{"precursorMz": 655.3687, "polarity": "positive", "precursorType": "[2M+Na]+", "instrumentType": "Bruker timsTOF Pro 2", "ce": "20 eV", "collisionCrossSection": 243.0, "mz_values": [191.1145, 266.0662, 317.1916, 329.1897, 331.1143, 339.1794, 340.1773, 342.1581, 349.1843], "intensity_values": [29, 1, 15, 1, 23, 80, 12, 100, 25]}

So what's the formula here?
C17H24N4O2
Exercise: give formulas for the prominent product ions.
339.1794 C17H24N4NaO2+
